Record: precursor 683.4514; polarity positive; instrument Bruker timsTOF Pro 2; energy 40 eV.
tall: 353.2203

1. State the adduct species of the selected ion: [2M+Na]+
2. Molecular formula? C20H30N2O2
3. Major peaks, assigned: 353.2203 C20H30N2NaO2+
